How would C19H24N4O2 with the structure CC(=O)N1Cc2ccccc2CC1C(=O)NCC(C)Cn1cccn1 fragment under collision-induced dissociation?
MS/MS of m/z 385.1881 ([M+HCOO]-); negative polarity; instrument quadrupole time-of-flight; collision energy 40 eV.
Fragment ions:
strong (>30%): 297.171 [C17H21N4O-]
medium (5-30%): 132.083 [C9H10N-] 298.179
weak (<5%): 130.067 [C9H8N-] 156.082 [C11H10N-] 174.091 339.181
Ion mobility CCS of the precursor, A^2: 191.3
